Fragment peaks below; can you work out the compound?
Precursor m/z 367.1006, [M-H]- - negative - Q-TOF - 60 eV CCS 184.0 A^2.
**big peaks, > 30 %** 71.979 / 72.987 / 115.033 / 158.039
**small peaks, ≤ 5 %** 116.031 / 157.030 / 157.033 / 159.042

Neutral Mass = 368.1074
Precursor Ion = C16H20ClN4O2S-
Fragments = 158.039 C5H8N3OS-
Formula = C16H21ClN4O2S
Rdbe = 8
Groups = amide, thioether, benzene ring, aryl chloride
Smiles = CCCn1c(O)nnc1SC(C(=O)Nc1ccccc1Cl)C(C)C
Name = N-(2-chlorophenyl)-2-[(5-hydroxy-4-propyl-4H-1,2,4-triazol-3-yl)sulfanyl]-3-methylbutanamide
